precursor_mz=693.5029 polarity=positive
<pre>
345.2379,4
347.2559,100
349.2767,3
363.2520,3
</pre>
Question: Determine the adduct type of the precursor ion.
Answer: [2M+H]+
Question: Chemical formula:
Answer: C18H30N6O
Question: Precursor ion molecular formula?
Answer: C36H61N12O2+
Question: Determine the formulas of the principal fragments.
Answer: 347.2559 C18H31N6O+, 345.2379 C18H29N6O+
Question: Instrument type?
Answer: Bruker timsTOF Pro 2
Question: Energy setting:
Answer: 20 eV
Question: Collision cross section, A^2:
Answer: 259.9
